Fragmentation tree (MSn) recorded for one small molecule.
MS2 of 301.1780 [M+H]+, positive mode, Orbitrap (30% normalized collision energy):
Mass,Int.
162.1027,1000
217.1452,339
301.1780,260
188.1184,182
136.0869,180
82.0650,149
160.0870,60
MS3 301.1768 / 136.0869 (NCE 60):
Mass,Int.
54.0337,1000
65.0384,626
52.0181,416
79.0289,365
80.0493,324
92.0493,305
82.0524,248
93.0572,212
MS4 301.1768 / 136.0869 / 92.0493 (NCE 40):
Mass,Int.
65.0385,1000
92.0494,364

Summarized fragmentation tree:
C15H21N6O+, minus C8H11N3O gives C7H10N3+, minus CH4N2 gives C6H6N+
Formula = C15H20N6O
Smiles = Cc1nc(CN2CCN(c3ccc(C4CC4)nn3)CC2)no1
